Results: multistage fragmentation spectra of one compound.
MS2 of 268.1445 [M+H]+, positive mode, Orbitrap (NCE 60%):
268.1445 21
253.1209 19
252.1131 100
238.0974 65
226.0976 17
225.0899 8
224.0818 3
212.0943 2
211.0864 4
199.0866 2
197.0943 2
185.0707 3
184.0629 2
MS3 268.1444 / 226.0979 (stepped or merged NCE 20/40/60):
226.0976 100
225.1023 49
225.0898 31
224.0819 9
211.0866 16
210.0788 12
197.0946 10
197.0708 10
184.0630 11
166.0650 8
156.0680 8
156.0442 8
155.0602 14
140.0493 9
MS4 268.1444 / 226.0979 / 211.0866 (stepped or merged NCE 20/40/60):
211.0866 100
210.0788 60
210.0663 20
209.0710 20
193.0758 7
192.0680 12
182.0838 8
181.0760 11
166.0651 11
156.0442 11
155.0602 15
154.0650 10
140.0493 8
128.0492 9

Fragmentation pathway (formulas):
C16H18N3O+, minus C3H6 gives C13H12N3O+, minus HN gives C13H11N2O+
Q: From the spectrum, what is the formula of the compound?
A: C16H17N3O
Q: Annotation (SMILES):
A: CC(C)c1cc(-c2cncn2C)c2cccc(O)c2n1
